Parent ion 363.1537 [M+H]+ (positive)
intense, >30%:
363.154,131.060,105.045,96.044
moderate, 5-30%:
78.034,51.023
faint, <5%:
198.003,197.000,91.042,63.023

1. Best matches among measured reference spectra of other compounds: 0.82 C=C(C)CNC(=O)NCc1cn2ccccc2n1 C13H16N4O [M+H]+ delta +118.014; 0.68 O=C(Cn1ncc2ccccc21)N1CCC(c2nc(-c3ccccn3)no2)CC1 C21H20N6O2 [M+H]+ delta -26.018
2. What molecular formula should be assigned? C17H17F3N6
3. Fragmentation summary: 131.060 C8H7N2+; 105.045 C6H5N2+; 78.034 C5H4N+; 51.023 C4H3+
4. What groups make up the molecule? tertiary amine, pyridine, piperazine, imidazole, pyrimidine, trifluoromethyl
5. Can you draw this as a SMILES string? FC(F)(F)c1cc(N2CCN(Cc3cn4ccccc4n3)CC2)ncn1
6. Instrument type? Orbitrap ID-X, MSn scans merged into one pseudo-MS2
7. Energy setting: merged NCE 20/30/40/60
